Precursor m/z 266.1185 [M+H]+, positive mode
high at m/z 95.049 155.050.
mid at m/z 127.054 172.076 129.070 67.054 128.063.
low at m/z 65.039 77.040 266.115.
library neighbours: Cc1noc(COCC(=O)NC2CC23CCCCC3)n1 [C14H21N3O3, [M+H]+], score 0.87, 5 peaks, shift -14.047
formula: C17H15NO2
fragments: 155.050 C11H7O+, 127.054 C10H7+, 95.049 C6H7O+
smiles: CC(NC(=O)c1ccc2ccccc2c1)c1ccco1
instrument: Bruker timsTOF Pro 2
collision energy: 20/40/60 eV combined
ccs: 162.1
